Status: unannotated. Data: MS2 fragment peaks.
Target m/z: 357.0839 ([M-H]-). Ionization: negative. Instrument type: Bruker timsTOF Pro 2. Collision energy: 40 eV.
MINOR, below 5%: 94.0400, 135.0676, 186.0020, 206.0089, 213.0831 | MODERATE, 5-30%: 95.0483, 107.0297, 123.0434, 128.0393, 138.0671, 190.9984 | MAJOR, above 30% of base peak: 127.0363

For [M-H]- the neutral molecule weighs 357.0839 + 1.0073 = 358.0912.
Of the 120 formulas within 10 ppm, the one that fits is C14H16F2N4O3S (+0.2 ppm, RDBE 8).
Breaking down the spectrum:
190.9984 C7H5F2O2S-, loss of C7H10N4O
138.0671 C6H8N3O-, loss of C8H7F2NO2S
127.0363 C7H5F2-, loss of C7H10N4O3S
107.0297 C7H4F-, loss of C7H11FN4O3S
94.0400 C4H4N3-, loss of C10H11F2NO3S
Fragment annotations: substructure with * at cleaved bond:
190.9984 *S(=O)(=O)c1cc(C)c(F)cc1F
127.0363 *c1cc(C)c(F)cc1F
94.0400 *CC(*)c1c[nH]nn1
Our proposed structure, COC1CN(S(=O)(=O)c2cc(C)c(F)cc2F)CC1c1c[nH]nn1, matches the formula C14H16F2N4O3S.
